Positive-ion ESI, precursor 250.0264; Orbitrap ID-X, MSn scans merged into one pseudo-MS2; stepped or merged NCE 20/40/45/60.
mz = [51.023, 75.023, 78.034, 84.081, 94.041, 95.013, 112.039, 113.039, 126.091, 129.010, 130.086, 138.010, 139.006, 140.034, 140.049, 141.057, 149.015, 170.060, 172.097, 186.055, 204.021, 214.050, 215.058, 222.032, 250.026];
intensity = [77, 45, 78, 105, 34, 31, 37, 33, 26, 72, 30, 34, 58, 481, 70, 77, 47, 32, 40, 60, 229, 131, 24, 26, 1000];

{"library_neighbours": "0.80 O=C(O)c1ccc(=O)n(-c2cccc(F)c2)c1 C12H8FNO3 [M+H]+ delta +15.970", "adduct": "[M+H]+", "formula": "C12H8ClNO3", "smiles": "O=C(O)c1ccc(=O)n(-c2cccc(Cl)c2)c1"}
